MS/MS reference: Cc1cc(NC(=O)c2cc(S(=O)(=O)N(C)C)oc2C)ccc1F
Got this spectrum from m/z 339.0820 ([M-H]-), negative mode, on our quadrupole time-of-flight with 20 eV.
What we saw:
strong (>30%): 108.013 230.062
medium (5-30%): 202.067 275.120 339.082
weak (<5%): 64.971 186.072
Collision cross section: 183.6
